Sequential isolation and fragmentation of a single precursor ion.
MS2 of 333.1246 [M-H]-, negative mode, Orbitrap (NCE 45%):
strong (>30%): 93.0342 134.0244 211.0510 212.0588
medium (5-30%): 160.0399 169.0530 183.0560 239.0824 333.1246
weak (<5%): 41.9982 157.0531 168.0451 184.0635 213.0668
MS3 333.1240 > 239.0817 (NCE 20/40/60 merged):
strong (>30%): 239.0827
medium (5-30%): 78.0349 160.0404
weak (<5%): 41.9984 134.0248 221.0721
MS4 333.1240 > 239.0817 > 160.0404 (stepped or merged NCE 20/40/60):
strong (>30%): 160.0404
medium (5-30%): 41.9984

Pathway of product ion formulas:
C20H17N2O3- -(C6H6O)-> C14H11N2O2- -(C5H5N)-> C9H6NO2-
Determine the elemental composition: C20H18N2O3. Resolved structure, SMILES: O=C(Nc1cccc(OCCOc2ccccc2)c1)c1cccnc1.
